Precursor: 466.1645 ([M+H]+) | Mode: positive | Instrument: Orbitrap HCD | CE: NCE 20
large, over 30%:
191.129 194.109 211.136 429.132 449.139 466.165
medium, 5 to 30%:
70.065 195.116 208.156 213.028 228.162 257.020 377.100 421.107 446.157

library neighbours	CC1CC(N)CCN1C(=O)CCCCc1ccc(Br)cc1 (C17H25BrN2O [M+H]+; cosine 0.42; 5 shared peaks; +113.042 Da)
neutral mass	465.1559
candidate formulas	C20H33FNO4PS2 (-0.1 ppm), C20H22F3N7OS (+2.9 ppm), C14H22ClF6N9 (-4.0 ppm), C19H24FN7O4S (-4.8 ppm); 125 CHNOPSFCl formulas within 5 ppm
formula	C20H22F3N7OS
fragments	449.139 C20H20F3N6OS+; 211.136 C10H16FN4+; 191.129 C10H15N4+
class	Organoheterocyclic compounds > Azoles > Thiazoles
groups	amide; primary amine; benzene ring; pyrazole; thiazole; aryl fluoride
smiles	Cn1ncc(NC(=O)c2nc(-c3c(F)cccc3F)sc2N)c1N1CCC(N)C(F)CC1
